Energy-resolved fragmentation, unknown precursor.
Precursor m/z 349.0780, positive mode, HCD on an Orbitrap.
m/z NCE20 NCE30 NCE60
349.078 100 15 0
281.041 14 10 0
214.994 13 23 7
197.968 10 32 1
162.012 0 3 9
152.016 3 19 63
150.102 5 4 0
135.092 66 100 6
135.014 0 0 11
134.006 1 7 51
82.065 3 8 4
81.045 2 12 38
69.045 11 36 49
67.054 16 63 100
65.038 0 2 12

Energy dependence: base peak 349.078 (C15H17N4O2S2+) at low CE -> 67.054 (C5H7+) at high CE.
{"adduct": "[M+H]+", "fragments": "281.041 C12H13N2O2S2+, 214.994 C7H7N2O2S2+, 197.968 C7H4NO2S2+, 135.092 C8H11N2+, 135.014 C7H5NS+, 134.006 C7H4NS+, 81.045 C4H5N2+, 69.045 C3H5N2+", "formula": "C15H16N4O2S2", "smiles": "O=S(=O)(NC1CC(Cn2cccn2)C1)c1cnc2ccsc2c1"}
